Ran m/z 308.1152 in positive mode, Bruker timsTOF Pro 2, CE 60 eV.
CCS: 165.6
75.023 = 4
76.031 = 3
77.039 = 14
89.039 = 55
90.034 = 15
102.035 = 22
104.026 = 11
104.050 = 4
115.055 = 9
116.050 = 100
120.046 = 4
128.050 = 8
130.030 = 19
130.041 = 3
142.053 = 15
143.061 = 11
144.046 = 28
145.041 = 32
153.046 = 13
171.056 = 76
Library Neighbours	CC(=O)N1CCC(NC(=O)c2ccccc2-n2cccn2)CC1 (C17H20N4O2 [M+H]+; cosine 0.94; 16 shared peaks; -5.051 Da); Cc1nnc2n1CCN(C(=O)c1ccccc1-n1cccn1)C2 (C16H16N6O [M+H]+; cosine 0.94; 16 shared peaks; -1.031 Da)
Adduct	[M+H]+
Formula	C16H13N5O2
Precursor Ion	C16H14N5O2+
Groups	amide; benzene ring; pyridine; pyrazole
Smiles	NC(=O)c1cccc(NC(=O)c2ccccc2-n2cccn2)n1
